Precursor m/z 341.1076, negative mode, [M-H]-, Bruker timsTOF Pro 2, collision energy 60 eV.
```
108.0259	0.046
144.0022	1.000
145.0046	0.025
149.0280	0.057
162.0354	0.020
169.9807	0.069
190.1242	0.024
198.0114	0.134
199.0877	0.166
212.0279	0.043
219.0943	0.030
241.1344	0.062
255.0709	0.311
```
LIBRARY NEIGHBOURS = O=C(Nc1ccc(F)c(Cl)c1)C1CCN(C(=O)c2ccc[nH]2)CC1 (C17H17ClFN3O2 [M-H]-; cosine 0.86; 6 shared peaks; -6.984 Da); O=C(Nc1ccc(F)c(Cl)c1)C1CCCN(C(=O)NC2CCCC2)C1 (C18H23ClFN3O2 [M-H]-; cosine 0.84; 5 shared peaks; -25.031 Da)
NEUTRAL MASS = 342.1146
FORMULA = C16H20ClFN2O3
GROUPS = carboxylic acid, amide, tertiary amine, benzene ring, piperidine, aryl fluoride, aryl chloride
SMILES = CCC(C(=O)O)N1CCC(C(=O)Nc2ccc(F)c(Cl)c2)CC1
